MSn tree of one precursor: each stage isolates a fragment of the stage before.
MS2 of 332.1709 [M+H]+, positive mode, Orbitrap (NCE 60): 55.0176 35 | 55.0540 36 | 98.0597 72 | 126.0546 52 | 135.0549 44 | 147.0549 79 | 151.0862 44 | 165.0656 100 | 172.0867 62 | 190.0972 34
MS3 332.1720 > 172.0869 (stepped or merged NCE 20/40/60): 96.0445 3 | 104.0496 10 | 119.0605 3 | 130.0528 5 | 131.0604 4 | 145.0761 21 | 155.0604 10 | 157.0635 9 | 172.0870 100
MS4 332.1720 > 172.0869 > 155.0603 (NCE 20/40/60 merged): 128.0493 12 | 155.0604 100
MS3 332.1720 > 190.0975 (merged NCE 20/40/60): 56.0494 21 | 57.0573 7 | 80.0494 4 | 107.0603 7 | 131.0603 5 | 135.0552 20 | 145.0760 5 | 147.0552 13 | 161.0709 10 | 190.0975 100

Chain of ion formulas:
C16H22N5O3+ -(C6H12N2O3)-> C10H10N3+ -(H3N)-> C10H7N2+
C16H22N5O3+ -(C6H10N2O2)-> C10H12N3O+
{"formula": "C16H21N5O3", "smiles": "c1(C(N)=O)cccnc1N1CCN(C(=O)C2CCNC(=O)C2)CC1"}
